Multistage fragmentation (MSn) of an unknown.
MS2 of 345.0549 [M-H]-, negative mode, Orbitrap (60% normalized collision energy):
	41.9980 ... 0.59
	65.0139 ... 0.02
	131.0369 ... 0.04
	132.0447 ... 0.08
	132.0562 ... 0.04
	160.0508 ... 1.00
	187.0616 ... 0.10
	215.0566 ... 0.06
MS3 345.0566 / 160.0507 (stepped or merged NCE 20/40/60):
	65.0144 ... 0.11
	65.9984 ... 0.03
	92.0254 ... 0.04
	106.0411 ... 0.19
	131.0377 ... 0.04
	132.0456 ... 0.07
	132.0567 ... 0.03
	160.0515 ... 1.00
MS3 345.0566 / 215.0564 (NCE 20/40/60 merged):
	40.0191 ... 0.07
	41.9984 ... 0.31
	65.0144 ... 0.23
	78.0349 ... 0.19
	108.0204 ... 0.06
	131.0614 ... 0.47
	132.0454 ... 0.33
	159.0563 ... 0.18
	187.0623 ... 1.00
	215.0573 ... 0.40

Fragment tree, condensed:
C16H11ClFN4O2-, minus C8H5ClFNO gives C8H6N3O-
C16H11ClFN4O2-, minus C6H4ClF gives C10H7N4O2-
1. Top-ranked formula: C16H12ClFN4O2
2. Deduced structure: O=C(c1cc(F)ccc1Cl)N1CCc2nc3cc[nH]n3c(=O)c2C1
